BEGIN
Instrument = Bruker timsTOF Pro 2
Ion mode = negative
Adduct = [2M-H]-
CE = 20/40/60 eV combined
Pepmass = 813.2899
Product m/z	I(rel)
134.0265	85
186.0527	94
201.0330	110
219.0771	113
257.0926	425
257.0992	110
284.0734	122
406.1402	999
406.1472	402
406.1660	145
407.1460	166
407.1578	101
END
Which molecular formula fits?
C22H21N3O5
Assign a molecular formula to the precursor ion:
C44H41N6O10-
Translate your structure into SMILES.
CN(CC(=O)Nc1ccc(OC)cc1)C(=O)c1ccc2c(c1)C(=O)N(CC=C)C2=O
